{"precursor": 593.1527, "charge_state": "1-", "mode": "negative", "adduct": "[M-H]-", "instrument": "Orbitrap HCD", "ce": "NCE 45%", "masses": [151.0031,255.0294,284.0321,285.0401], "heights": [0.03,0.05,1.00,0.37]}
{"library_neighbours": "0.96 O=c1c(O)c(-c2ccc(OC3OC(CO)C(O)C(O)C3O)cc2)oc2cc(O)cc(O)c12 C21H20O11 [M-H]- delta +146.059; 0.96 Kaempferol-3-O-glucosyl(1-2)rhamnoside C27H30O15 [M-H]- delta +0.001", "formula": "C27H30O15", "diagnostic_ions": "151.0031 = flavonoid A-ring RDA ion (1,3A-)", "smiles": "CC1OC(OCC2OC(Oc3c(-c4ccc(O)cc4)oc4cc(O)cc(O)c4c3=O)C(O)C(O)C2O)C(O)C(O)C1O", "name": "Kaempferol 3-robinobioside", "reported_from": "Ginkgo biloba, Camellia sinensis, Prunus avium and 135 more"}
